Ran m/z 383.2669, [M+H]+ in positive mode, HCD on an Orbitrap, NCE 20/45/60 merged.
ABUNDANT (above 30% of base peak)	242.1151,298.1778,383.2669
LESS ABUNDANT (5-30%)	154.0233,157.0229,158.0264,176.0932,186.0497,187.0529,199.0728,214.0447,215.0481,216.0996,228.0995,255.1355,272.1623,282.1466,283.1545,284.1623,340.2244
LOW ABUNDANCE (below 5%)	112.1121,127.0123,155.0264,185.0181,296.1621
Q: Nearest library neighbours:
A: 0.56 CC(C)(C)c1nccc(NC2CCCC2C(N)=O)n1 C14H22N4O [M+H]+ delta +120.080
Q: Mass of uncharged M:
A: 382.2593
Q: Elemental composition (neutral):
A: C20H30N8
Q: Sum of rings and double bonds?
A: 10
Q: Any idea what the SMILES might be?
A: CC(C)C1CN(c2nc(Nc3cc(C(C)(C)C)[nH]n3)c3cc[nH]c3n2)CCN1
Q: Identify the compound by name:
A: spastazoline
